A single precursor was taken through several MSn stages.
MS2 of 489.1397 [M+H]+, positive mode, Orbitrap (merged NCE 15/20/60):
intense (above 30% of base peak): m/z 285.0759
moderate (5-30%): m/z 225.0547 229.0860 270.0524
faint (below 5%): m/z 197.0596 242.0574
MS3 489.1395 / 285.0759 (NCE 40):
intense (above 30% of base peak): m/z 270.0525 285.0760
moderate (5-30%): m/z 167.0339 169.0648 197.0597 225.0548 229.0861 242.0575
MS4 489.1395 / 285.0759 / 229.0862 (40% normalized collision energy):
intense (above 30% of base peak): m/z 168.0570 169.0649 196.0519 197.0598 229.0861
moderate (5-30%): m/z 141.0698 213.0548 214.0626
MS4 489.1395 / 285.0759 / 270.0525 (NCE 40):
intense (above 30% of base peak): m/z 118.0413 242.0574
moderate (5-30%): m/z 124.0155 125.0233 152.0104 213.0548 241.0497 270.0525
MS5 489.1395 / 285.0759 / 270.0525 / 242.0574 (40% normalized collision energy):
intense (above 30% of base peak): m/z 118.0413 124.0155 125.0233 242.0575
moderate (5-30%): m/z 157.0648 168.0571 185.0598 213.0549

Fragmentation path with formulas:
C24H25O11+, minus C8H12O6 gives C16H13O5+, minus C2O2 gives C14H13O3+
C24H25O11+, minus C8H12O6 gives C16H13O5+, minus CH3 gives C15H10O5+, minus CO gives C14H10O4+
formula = C24H24O11
smiles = COc1cc2c(=O)c(-c3ccc(O)cc3)coc2cc1OC1OC(COC(C)=O)C(O)C(O)C1O
name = 6''-O-ACETYLGLYCITIN
main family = Fabaceae
